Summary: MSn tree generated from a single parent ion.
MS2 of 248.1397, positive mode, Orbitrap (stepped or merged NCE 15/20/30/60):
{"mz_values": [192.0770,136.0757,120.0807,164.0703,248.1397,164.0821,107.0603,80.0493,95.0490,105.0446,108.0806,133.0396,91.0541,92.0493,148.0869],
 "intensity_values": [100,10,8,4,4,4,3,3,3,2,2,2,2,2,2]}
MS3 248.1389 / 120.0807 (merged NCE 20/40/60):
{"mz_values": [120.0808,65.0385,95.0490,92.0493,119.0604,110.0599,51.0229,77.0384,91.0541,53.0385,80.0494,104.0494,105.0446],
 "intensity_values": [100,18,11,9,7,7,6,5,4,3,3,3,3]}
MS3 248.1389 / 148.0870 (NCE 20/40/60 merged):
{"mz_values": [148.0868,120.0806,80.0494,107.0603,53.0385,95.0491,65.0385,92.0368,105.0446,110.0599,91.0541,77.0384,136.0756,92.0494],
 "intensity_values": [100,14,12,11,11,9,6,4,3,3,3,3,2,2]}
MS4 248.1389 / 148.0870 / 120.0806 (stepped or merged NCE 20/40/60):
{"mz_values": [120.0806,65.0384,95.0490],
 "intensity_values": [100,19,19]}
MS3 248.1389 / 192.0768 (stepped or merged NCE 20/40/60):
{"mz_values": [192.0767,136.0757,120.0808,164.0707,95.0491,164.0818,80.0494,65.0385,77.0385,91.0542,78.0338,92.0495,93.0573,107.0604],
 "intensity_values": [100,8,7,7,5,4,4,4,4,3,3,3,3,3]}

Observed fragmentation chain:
C13H18N3O2+, minus C5H8O2 gives C8H10N3+, minus N2 gives C8H10N+
C13H18N3O2+, minus C4H8 gives C9H10N3O2+
Adduct: [M+H]+
Formula: C13H17N3O2
Smiles: Cc1cc(C(=O)O)c2c(C)nn(C(C)(C)C)c2n1
